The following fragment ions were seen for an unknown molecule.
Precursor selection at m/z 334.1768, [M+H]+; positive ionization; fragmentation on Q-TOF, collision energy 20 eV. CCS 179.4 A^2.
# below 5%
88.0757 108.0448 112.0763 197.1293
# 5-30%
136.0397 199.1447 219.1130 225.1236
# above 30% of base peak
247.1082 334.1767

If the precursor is [M+H]+, then M = 334.1768 - 1.0073 = 333.1695 Da.
10 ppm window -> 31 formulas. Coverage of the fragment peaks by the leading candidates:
C10H23N9O2S -0.1 ppm, 100%
C17H23N3O4 +2.0 ppm, 100%
C11H24N7O3P +5.1 ppm, 100%
Candidate C17H23N3O4 preferred (+2.0 ppm, RDBE 8); candidates such as C10H23N9O2S achieve the same coverage only with more heteroatom kinds.
Fragment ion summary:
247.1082 C13H15N2O3+, loss of morpholine (C4H9NO)
225.1236 C11H17N2O3+, loss of C6H7NO
219.1130 C12H15N2O2+, loss of C5H9NO2
199.1447 C10H19N2O2+, loss of C7H5NO2
136.0397 C7H6NO2+, loss of C10H18N2O2
Fragmentation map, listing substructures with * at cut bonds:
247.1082 *C(=O)C1CCCN(C(=O)c2conc2C2CC2)C1
225.1236 *C(=O)N1CCCC(C(=O)N2CCOCC2)C1
219.1130 *C1CCCN(C(=O)c2conc2C2CC2)C1
199.1447 *N1CCCC(C(=O)N2CCOCC2)C1
Identified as C(=O)(C1CCCN(C(=O)c2conc2C2CC2)C1)N1CCOCC1 (molecular formula C17H23N3O4).
